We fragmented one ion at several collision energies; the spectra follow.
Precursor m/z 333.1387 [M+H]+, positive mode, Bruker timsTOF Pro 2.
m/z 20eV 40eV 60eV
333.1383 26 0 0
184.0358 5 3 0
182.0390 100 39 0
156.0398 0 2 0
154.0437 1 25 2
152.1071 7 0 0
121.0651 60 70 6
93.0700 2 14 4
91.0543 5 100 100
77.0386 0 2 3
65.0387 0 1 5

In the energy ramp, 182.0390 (C7H8N3OS+) starts as the base peak and 91.0543 (C7H7+) ends as it.
{"formula": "C16H20N4O2S", "smiles": "COc1ccccc1CN(C)C(=O)CSc1nncn1C1CC1"}
